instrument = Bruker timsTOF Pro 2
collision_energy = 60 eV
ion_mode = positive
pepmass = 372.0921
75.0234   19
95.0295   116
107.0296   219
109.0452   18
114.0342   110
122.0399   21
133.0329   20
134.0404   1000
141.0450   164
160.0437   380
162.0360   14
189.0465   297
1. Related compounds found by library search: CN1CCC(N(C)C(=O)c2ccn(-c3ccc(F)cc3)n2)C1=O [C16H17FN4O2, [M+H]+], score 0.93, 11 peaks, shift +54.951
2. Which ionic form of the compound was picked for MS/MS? [M+H]+
3. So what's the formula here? C19H15ClFN3O2
4. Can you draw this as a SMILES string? CCN(C(=O)c1nn(-c2ccc(F)cc2)ccc1=O)c1ccc(Cl)cc1
